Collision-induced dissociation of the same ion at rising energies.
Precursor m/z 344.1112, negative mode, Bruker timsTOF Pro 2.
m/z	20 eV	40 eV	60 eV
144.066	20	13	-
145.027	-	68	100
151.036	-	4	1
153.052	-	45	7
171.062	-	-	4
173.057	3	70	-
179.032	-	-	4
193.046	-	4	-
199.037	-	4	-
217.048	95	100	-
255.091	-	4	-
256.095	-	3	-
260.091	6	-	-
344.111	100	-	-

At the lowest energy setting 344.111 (C16H17F3NO4-) is the base peak; at the highest, 145.027 (C7H4F3-) is.
Adduct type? [M-H]-. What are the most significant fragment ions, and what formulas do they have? 153.052 C9H7F2-; 145.027 C7H4F3-; 144.066 C6H10NO3-. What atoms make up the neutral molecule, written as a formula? C16H18F3NO4. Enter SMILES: O=C(O)CC1CN(C(=O)CCc2ccc(C(F)(F)F)cc2)CCO1.
